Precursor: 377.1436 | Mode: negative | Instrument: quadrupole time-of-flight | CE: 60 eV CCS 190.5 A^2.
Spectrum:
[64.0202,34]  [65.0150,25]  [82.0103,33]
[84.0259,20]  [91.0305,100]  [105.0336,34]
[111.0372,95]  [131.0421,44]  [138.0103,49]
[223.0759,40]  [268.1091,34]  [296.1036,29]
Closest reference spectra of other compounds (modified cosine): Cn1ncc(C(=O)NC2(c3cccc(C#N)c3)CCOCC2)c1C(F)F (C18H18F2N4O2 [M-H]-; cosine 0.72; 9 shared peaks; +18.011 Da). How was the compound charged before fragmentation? [M-H]-. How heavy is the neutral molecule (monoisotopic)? 378.1503. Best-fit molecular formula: C18H20F2N4O3. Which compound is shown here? 5-(difluoromethyl)-1-methyl-N-[4-methyl-3-(morpholine-4-carbonyl)phenyl]-1H-pyrazole-4-carboxamide. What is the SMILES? Cc1ccc(NC(=O)c2cnn(C)c2C(F)F)cc1C(=O)N1CCOCC1.
